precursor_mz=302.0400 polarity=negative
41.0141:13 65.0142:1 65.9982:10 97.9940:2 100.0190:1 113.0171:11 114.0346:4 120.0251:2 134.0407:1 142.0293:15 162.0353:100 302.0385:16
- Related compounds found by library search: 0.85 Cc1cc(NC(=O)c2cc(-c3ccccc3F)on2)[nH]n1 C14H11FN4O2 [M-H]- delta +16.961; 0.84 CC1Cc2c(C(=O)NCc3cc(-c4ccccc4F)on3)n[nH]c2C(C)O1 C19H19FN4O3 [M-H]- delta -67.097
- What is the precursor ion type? [M-H]-
- Which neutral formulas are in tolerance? C7H18N3O4PS2 (-1.2 ppm), C14H10FN3O2S (-1.6 ppm), C11H8F3N3O4 (+1.9 ppm), C10H19Cl2NO3S (+3.3 ppm), C9H13N5O3S2 (+4.3 ppm); 30 CHNOPSFCl formulas within 5 ppm
- State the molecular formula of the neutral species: C14H10FN3O2S
- Key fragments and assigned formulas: 142.0293 C9H4NO-
- Structure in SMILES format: O=C(Nc1ncc(C)s1)c1c[nH]c2c(F)cccc2c1=O
- MS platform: Orbitrap ID-X, MSn scans merged into one pseudo-MS2
- Energy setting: stepped or merged NCE 20/30/40/60
